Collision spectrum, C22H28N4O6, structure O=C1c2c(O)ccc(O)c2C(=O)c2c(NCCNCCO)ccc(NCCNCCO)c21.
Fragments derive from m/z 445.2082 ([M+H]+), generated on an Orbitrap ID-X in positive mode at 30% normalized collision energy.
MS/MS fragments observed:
358.140 4 C18H20N3O5+
297.088 6 C16H13N2O4+
88.076 100 C4H10NO+
70.065 8 C4H8N+
